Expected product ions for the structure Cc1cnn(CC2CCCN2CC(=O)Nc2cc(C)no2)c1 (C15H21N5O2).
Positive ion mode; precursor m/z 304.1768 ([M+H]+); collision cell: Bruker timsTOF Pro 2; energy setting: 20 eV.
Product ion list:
84.081 (33), 96.081 (249), 124.076 (134), 139.051 (22), 141.103 (49), 142.087 (32), 167.082 (33), 178.134 (709), 222.124 (999), 249.135 (24), 304.177 (427)
